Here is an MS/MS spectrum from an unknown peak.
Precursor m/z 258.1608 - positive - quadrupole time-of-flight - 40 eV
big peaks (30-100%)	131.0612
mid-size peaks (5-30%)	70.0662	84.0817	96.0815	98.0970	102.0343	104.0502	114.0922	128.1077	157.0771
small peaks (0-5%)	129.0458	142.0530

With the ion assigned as [M+H]+, the free molecule has mass 258.1608 - 1.0073 = 257.1535.
Filtering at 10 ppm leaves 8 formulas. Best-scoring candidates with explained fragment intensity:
C12H20FN3O2 -1.7 ppm, 30%
C15H19N3O +2.8 ppm, 100%
C8H16FN9 +8.8 ppm, 31%
The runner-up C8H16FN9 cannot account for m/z 114.0922, which C15H19N3O explains as C6H12NO+.
Most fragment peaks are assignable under C15H19N3O, so it is kept (+2.8 ppm, RDBE 8).
Fragment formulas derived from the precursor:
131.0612 C8H7N2+, loss of C7H13NO
114.0922 C6H12NO+, loss of C9H8N2
104.0502 C7H6N+, loss of C8H14N2O
102.0343 C7H4N+, loss of C8H16N2O
98.0970 C6H12N+, loss of C9H8N2O
96.0815 C6H10N+, loss of C9H10N2O
84.0817 C5H10N+, loss of C10H10N2O
These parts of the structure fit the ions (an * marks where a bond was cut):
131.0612 *CNc1ccc(C#N)cc1
114.0922 *CN(CCO*)C1CC1
104.0502 *c1ccc(C#N)cc1
102.0343 *c1ccc(C#N)cc1
Pretty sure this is C(#N)c1ccc(NCC2CN(C3CC3)CCO2)cc1 - formula checks out as C15H19N3O.
